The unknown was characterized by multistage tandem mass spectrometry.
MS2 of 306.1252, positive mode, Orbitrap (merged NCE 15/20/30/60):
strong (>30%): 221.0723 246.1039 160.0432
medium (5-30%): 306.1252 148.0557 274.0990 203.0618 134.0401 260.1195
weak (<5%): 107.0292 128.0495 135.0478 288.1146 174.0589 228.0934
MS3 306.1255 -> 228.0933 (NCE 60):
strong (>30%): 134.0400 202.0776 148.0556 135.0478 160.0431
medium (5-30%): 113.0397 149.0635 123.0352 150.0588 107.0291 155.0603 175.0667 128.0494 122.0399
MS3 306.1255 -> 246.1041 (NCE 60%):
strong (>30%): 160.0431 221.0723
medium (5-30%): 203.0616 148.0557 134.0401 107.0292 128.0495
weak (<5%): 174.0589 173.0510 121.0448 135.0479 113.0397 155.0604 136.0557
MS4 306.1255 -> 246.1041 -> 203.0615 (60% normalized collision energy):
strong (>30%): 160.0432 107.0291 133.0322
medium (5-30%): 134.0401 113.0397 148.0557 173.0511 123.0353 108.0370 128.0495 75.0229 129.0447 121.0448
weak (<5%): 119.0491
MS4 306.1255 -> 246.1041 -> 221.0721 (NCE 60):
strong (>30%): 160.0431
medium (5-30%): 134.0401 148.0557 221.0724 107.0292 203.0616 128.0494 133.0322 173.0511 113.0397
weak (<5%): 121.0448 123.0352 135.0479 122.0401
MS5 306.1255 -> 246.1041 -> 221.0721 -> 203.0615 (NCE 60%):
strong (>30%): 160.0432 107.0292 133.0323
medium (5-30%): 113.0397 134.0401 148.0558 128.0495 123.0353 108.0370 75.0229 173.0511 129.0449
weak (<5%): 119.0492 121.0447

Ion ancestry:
C15H17FN3O3+ -(C2H6O3)-> C13H11FN3+
C15H17FN3O3+ -(C2H4O2)-> C13H13FN3O+ -(C2H5N)-> C11H8FN2O+
What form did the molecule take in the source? [M+H]+
Suggest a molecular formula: C15H16FN3O3
Inferred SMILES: COC(=O)C(C)NC(=O)c1cc(C)n(-c2cccc(F)c2)n1
